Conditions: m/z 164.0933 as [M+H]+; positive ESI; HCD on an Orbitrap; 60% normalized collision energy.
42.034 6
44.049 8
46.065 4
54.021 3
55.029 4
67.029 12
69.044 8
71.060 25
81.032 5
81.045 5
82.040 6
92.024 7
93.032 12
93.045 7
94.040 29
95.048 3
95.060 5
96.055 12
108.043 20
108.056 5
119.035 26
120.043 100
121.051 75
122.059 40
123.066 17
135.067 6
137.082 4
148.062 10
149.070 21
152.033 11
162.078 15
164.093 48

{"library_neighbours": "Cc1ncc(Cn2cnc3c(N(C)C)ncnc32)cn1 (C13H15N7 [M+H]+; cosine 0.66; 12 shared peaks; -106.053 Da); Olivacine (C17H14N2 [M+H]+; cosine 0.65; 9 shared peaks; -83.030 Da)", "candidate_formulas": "C7H9N5 (+1.4 ppm)", "formula": "C7H9N5", "neutral_losses": "C2H7N (dimethylamine or ethylamine) to 119.035", "rdbe": "6", "smiles": "CN(C)c1ncnc2nc[nH]c12", "name": "6-dimethylaminopurine"}
